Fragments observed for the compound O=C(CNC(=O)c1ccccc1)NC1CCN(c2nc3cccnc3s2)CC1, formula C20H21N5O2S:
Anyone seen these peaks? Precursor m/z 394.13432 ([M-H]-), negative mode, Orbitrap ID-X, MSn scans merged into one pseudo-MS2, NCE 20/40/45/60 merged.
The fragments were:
tall, >30%: [116.05012 [C8H6N-]	150.01237 [C6H4N3S-]	160.03961 [C9H6NO2-]	231.11263 [C13H15N2O2-]	394.13246 [C20H20N5O2S-]]
medium, 5-30%: [41.99811 [CNO-]	57.97537	176.07101 [C10H10NO2-]]
